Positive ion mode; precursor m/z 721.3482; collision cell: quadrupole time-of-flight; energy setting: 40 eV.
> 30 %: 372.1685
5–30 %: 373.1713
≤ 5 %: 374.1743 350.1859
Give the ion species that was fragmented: [2M+Na]+
Candidate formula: C21H23N3O2
Major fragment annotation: 372.1685 C21H23N3NaO2+
Rings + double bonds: 12
